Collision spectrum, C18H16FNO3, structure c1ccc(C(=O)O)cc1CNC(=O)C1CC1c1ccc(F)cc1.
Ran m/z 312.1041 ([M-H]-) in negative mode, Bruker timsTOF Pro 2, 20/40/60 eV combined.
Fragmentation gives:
+++ (above 30% of base peak):
268.1141 [C17H15FNO-], 312.1032 [C18H15FNO3-]
++ (5-30%):
104.0503 [C7H6N-], 135.0614 [C9H8F-], 161.0411 [C10H6FO-]
+ (below 5%):
95.0289 [C6H4F-], 133.0433, 178.0669 [C10H9FNO-], 248.1103
CCS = 196.4
